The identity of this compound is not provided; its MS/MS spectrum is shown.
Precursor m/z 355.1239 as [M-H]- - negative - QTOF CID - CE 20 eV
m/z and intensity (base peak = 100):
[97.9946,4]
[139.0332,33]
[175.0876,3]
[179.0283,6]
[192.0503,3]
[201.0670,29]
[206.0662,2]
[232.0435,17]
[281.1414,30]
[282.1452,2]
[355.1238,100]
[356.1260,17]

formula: C18H20N4O2S
smiles: n1ccn(C2CC2)c1SCC(=O)Nc1cccc(C(=O)NC2CC2)c1
